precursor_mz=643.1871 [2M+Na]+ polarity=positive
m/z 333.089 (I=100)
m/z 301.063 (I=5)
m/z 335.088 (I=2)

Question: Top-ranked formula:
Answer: C14H18N2O4S
Question: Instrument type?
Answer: Bruker timsTOF Pro 2
Question: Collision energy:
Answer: 20/40/60 eV combined
Question: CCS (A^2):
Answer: 232.3
